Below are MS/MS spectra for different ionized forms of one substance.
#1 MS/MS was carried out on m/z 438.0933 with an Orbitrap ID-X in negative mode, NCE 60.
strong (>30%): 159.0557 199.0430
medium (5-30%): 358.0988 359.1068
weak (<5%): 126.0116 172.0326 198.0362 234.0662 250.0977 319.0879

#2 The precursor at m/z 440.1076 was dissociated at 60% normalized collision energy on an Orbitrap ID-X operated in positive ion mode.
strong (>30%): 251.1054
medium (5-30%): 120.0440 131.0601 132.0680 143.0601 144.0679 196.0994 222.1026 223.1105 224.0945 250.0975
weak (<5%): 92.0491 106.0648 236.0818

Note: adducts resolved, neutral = 439.1006 from 438.0933 as [M-H]-; 439.1003 from 440.1076 as [M+H]+.
1. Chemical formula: C22H18FN3O4S
2. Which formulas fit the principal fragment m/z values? from the [M-H]- precursor, 159.0557 C9H7N2O-
3. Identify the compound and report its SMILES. COc1ccc(S(=O)(=O)Nc2ccc(-n3c(C)nc4ccccc4c3=O)cc2)cc1F
